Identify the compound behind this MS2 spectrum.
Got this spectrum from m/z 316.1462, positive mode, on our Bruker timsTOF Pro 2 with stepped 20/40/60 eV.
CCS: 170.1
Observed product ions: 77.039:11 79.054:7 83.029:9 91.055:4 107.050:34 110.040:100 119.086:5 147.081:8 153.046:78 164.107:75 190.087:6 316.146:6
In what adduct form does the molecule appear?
[M+H]+
What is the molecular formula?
C17H18FN3O2
Assigned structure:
CC1CN(C(=O)NCc2ccc(F)cn2)Cc2ccccc2O1
